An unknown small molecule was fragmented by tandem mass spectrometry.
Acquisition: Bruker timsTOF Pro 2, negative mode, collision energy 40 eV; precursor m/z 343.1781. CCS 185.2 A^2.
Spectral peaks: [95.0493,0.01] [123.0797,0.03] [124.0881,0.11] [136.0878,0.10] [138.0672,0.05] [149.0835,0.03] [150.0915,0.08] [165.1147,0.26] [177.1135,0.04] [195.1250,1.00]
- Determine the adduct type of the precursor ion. [M-H]-
- What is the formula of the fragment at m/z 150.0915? C9H12NO-
- Identify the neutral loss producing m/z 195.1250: C9H8O2
- Determine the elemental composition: C18H24N4O3
- how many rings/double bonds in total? 9
- 2D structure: CCCc1n[nH]c(C2CN(C(=O)C(OC)c3ccccc3)CCO2)n1
- Name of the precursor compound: 2-methoxy-2-phenyl-1-[2-(3-propyl-1H-1,2,4-triazol-5-yl)morpholin-4-yl]ethan-1-one
